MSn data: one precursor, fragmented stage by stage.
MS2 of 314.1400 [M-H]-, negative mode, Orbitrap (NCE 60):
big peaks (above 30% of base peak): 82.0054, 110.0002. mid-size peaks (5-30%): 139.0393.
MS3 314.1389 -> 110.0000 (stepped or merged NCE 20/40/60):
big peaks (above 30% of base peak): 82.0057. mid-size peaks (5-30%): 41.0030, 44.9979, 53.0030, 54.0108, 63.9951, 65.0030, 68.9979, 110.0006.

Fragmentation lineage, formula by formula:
C18H20NO4- -(C13H18NO)-> C5H2O3-
Formula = C18H21NO4
Smiles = CCCCc1ccc(NC(=O)c2cc(=O)c(OCC)co2)cc1
